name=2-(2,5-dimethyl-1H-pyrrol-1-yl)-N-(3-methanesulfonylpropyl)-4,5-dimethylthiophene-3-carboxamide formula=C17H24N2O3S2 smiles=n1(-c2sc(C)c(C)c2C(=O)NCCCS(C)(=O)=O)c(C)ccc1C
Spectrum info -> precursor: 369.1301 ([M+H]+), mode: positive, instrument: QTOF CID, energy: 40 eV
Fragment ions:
0-5%: 214.0689 [C13H12NS+],171.1043,219.0556,230.0634 [C13H12NOS+],206.0803,198.0904,121.0324 [C4H9O2S+]
5-30%: 199.0997,189.0610 [C11H11NS+],234.0773,203.0768 [C12H13NS+]
30-100%: 232.0796 [C13H14NOS+],217.0561 [C12H11NOS+],204.0847 [C12H14NS+]
CCS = 179.3
